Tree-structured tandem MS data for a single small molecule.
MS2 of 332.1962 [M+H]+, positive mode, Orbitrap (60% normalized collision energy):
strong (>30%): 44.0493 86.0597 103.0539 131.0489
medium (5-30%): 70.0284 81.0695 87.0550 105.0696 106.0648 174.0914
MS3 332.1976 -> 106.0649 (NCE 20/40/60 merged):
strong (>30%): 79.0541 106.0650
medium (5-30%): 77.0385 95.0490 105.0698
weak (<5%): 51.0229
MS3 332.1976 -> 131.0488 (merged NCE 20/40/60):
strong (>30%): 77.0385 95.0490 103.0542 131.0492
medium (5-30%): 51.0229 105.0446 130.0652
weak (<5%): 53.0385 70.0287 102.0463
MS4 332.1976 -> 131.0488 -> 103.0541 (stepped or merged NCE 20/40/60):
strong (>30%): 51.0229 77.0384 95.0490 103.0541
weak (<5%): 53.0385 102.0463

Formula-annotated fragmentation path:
C18H26N3O3+ -(C11H18N2O3)-> C7H8N+
C18H26N3O3+ -(C9H19N3O2)-> C9H7O+ -(CO)-> C8H7+
1. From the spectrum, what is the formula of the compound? C18H25N3O3
2. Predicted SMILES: O=C1CC(c2ccccc2)N(C(=O)NC2CCC(O)CC2)CCN1
